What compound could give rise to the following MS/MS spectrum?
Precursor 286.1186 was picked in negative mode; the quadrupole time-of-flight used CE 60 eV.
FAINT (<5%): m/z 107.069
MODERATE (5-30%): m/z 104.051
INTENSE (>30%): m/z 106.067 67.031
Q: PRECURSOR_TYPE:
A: [M-H]-
Q: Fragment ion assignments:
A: 106.067 C7H8N-; 104.051 C7H6N-; 67.031 C3H3N2-
Q: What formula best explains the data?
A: C15H17N3O3
Q: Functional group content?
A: carboxylic acid; amide; benzene ring; pyrazole
Q: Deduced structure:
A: Cc1ccc(NC(=O)c2cnn(C(C)C)c2)cc1C(=O)O
Q: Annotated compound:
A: 2-methyl-5-[1-(propan-2-yl)-1H-pyrazole-4-amido]benzoic acid
